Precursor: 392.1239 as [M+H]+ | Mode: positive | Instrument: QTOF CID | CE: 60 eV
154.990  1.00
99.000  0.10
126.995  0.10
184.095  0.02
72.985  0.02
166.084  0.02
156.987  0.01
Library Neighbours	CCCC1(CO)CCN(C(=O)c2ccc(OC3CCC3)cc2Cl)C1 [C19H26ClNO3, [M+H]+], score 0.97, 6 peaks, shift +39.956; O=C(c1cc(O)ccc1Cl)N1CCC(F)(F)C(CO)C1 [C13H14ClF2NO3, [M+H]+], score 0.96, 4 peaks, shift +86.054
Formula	C18H21ClF3NO3
Smiles	O=C(c1ccc(OC2CCC2)cc1Cl)N1CCCC(O)(C(F)(F)F)CC1
